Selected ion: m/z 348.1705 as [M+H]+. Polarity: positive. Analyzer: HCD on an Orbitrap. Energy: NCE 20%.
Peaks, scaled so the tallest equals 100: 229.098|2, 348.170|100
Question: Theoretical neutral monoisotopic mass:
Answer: 347.1634
Question: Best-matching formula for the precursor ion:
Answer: C21H22N3O2+
Question: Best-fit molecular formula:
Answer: C21H21N3O2
Question: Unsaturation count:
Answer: 13
Question: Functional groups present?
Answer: amide; benzene ring; pyridine
Question: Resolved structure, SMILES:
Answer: CC(=O)Nc1cc(C(=O)NC(C)c2ccccc2)c2ccc(C)nc2c1
Question: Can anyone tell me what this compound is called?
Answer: 7-ACETAMIDO-2-METHYL-N-(1-PHENYLETHYL)QUINOLINE-5-CARBOXAMIDE
